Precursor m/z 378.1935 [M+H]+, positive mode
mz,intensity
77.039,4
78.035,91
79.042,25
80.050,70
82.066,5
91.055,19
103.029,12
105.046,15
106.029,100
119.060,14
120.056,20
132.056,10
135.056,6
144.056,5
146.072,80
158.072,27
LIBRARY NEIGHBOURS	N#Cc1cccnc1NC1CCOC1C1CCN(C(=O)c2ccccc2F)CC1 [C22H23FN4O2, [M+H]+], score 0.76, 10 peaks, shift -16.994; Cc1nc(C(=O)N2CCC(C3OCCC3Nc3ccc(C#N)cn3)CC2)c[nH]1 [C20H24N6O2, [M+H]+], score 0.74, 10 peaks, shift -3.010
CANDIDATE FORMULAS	C21H23N5O2 (+2.8 ppm), C17H28FNO7 (+3.3 ppm), C13H30F3N5S2 (-8.6 ppm); 60 CHNOPSFCl formulas within 10 ppm
FORMULA	C21H23N5O2
FRAGMENTS	158.072 C9H8N3+, 146.072 C8H8N3+, 120.056 C6H6N3+, 106.029 C6H4NO+, 91.055 C7H7+, 80.050 C5H6N+, 79.042 C5H5N+, 78.035 C5H4N+
SMILES	N#Cc1cccnc1NC1CCOC1C1CCN(C(=O)c2ccncc2)CC1
INSTRUMENT	Bruker timsTOF Pro 2
COLLISION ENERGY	60 eV
CCS	195.7
